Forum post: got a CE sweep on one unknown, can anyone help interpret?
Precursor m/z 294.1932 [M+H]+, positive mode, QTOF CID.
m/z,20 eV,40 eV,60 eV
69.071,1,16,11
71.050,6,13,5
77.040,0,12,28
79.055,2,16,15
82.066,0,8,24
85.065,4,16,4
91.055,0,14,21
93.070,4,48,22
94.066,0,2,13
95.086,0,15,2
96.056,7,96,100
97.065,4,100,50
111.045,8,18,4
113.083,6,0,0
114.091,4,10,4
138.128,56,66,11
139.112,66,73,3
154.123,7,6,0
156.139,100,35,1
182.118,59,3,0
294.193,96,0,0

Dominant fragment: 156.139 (C9H18NO+) at low energy, 96.056 (C4H6N3+) at high energy.
Question: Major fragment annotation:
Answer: 182.118 C10H16NO2+, 156.139 C9H18NO+, 139.112 C9H15O+, 138.128 C9H16N+, 111.045 C6H7O2+, 97.065 C6H9O+, 96.056 C4H6N3+, 95.086 C7H11+
Question: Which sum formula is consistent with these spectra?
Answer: C14H23N5O2
Question: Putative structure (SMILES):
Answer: Cn1ncc(CNC(=O)N2CC(C)(C)C2C2CCCO2)n1
